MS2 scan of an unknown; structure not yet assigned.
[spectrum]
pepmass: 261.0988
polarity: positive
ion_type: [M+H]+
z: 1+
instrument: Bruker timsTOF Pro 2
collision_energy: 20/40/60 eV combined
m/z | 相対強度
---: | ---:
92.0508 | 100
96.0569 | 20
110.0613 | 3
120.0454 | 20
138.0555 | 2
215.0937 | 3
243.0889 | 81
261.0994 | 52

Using [M+H]+, the arithmetic 261.0988 - 1.0073 gives 260.0915 Da for M.
Formula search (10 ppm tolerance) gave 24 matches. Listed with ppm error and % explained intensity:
C9H13FN4O4 -2.2 ppm, 100%
C12H12N4O3 +2.2 ppm, 100%
C10H17N2O4P -4.1 ppm, 100%
C7H13ClN8O +5.5 ppm, 99%
C6H14F2N4O5 -6.5 ppm, 100%
Parsimony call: C12H12N4O3 (+2.2 ppm, RDBE 9) beats C9H13FN4O4, which covers the fragments equally but needs more heteroatom kinds.
Going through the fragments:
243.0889 C12H11N4O2+, loss of water (H2O)
215.0937 C11H11N4O+, loss of formic acid (or H2O + CO) (CH2O2)
120.0454 C7H6NO+, loss of C5H7N3O2
96.0569 C4H6N3+, loss of C8H7NO3
92.0508 C6H6N+, loss of C6H7N3O3
The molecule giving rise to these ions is Cc1cccc(C(=O)Nc2ccn(CC(=O)O)n2)n1 (C12H12N4O3).
